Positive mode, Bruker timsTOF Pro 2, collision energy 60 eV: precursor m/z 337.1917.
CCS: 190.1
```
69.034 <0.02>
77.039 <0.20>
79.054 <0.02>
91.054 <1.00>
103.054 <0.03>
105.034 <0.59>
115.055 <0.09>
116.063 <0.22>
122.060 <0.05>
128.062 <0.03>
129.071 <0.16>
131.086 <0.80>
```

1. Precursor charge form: [M+H]+
2. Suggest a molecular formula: C21H24N2O2
3. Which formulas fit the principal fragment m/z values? 131.086 C10H11+; 105.034 C7H5O+; 91.054 C7H7+
4. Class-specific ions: 105.034 = benzoyl; 91.054 = benzyl/tropylium; 77.039 = phenyl
5. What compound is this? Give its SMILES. CC(CC(=O)NC1CCCc2ccccc21)NC(=O)c1ccccc1
